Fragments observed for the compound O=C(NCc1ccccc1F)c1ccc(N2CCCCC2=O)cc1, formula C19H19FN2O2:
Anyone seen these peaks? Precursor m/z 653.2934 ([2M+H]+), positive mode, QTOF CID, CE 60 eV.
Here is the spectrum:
+++ [above 30% of base peak]	327.150 202.087 109.045
++ [5-30%]	201.102 176.107
+ [below 5%]	284.145
